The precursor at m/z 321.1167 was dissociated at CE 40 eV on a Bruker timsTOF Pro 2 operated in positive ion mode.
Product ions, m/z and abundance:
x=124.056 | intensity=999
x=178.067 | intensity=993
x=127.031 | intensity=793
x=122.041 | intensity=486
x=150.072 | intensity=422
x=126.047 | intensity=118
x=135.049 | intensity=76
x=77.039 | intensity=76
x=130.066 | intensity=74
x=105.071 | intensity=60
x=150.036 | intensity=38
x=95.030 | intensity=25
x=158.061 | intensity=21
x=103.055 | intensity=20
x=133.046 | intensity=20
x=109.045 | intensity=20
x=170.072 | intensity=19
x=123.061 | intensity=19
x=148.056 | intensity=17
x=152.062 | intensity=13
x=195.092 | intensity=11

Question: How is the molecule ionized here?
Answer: [M+H]+
Question: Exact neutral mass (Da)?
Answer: 320.1085
Question: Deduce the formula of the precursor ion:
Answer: C15H15F2N4O2+
Question: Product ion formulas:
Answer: 127.031 C5H4FN2O+, 77.039 C6H5+
Question: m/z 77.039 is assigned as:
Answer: C6H5+
Question: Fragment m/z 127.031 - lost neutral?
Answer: C10H11FN2O
Question: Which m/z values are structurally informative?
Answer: 77.039 = phenyl
Question: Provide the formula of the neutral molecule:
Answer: C15H14F2N4O2
Question: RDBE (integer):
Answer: 10
Question: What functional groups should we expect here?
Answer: amide; lactam; benzene ring; pyrazole; aryl fluoride
Question: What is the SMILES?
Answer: Cc1[nH]nc(C(=O)NC2CCN(c3ccccc3F)C2=O)c1F
